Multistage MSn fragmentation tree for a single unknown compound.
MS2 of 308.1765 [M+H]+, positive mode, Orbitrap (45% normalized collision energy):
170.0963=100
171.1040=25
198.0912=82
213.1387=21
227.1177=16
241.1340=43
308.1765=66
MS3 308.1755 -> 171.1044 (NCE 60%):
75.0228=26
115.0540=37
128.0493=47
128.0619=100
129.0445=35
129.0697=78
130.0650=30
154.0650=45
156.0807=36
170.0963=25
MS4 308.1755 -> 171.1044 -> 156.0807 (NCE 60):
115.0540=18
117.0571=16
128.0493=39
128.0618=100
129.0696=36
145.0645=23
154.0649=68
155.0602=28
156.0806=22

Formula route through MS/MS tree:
C19H22N3O+ -(C7H9N2O)-> C12H13N+ -(CH3)-> C11H10N+
Composition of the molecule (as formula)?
C19H21N3O
Enter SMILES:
CC(C)c1cc(C(=O)NCCn2cccc2)c2ccccc2n1
